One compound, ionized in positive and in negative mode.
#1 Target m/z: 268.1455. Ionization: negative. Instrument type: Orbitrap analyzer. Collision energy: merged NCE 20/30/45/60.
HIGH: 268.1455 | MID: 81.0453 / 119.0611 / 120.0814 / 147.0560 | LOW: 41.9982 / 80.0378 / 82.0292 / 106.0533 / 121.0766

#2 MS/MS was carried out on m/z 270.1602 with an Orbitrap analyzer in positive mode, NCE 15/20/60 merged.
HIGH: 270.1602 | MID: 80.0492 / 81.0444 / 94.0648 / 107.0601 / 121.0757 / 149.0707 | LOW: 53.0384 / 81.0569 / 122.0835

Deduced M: 269.1528 from 268.1455 as [M-H]-; 269.1529 from 270.1602 as [M+H]+.
{"formula": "C16H19N3O", "fragments": "from the [M+H]+ precursor, 121.0757 C7H9N2+; 107.0601 C6H7N2+; 94.0648 C6H8N+; 81.0444 C4H5N2+; 80.0492 C5H6N+", "smiles": "Cc1ccc(NC(=O)C2CC2c2cncn2C)cc1C"}
